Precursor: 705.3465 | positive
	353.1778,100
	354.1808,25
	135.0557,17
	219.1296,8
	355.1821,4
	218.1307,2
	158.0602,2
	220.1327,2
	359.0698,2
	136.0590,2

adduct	[2M+H]+
formula	C20H21FN4O
smiles	C1CC(c2c[nH]c3ccc(F)cc23)CCN1C(=O)c1n[nH]c2c1CCC2
instrument	Bruker timsTOF Pro 2
collision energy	stepped 20/40/60 eV
ccs	256.9
